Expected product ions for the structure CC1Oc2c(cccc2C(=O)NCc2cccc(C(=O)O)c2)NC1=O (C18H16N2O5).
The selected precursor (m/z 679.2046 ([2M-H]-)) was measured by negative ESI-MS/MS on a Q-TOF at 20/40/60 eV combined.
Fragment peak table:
30-100% at m/z 339.0986 [C18H15N2O5-].
5-30% at m/z 295.1083 [C17H15N2O3-].
0-5% at m/z 267.1130 [C16H15N2O2-].
Ion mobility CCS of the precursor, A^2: 240.7
